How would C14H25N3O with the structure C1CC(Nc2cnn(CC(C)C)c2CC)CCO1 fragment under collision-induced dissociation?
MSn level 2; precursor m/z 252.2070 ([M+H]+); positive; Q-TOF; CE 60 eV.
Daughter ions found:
Tall (above 30% of base peak): 95.060 [C5H7N2+] 96.055 109.063 124.087 [C6H10N3+]
Medium (5-30%): 80.050 [C5H6N+] 110.071 [C5H8N3+] 111.079 122.072 [C6H8N3+]
CCS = 163.1
